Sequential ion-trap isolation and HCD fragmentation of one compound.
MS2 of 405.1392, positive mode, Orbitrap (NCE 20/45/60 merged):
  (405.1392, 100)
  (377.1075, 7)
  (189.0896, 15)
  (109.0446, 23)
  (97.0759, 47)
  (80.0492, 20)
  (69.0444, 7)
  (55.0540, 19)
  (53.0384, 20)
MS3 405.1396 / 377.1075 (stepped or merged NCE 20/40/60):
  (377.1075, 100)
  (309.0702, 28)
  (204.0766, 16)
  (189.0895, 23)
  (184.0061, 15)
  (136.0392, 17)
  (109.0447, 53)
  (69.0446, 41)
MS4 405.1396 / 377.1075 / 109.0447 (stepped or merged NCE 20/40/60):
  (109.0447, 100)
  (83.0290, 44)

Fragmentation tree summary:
C19H22FN4O3S+, minus C2H4 gives C17H18FN4O3S+, minus C10H12N4O3S gives C7H6F+
Question: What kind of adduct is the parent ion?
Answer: [M+H]+
Question: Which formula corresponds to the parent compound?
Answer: C19H21FN4O3S
Question: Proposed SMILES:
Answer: c1cccc(CNS(=O)(=O)c2c(C)[nH]c(-c3nnc(C4CCC4)o3)c2C)c1F
Question: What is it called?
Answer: 5-(5-CYCLOBUTYL-1,3,4-OXADIAZOL-2-YL)-N-[(2-FLUOROPHENYL)METHYL]-2,4-DIMETHYL-1H-PYRROLE-3-SULFONAMIDE
